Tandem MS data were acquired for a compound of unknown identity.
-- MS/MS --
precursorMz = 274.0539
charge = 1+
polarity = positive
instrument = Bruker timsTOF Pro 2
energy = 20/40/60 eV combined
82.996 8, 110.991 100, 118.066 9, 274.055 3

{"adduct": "[M+H]+", "neutral_mass": "273.0460", "precursor_ion": "C14H12NO3S+", "fragments": "118.066 C8H8N+, 110.991 C5H3OS+, 82.996 C4H3S+", "formula": "C14H11NO3S", "smiles": "O=C(O)C1CN(C(=O)c2ccsc2)c2ccccc21"}
